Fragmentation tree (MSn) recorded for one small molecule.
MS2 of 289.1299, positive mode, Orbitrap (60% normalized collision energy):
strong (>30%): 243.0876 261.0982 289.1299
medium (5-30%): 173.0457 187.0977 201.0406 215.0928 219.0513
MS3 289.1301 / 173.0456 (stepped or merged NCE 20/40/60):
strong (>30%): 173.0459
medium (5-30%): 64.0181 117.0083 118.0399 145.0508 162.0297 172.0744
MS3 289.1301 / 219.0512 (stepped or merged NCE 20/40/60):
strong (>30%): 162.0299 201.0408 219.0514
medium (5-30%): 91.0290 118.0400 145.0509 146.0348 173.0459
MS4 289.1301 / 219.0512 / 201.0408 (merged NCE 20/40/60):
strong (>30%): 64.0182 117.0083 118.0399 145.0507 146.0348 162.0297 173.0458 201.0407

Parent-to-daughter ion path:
C14H17N4O3+, minus C6H12O2 gives C8H5N4O+
C14H17N4O3+, minus C5H10 gives C9H7N4O3+, minus H2O gives C9H5N4O2+
Question: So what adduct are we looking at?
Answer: [M+H]+
Question: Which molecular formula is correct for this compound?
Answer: C14H16N4O3
Question: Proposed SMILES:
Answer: CCn1cc(C(=O)O)c(=O)c2cnc(N3CCCC3)nc21
Question: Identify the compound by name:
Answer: piromidic acid
